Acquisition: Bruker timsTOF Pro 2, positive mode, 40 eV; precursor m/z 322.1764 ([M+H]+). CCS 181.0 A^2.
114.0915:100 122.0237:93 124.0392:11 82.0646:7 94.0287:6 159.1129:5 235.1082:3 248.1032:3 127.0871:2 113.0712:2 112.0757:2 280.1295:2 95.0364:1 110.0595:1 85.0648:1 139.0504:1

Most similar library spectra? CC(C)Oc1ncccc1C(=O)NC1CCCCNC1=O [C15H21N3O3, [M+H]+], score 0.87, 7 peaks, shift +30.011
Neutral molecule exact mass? 321.1689
Which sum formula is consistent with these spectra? C16H23N3O4
Structure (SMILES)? COCC1(C(N)=O)CCCN1C(=O)c1ccc(OC(C)C)nc1
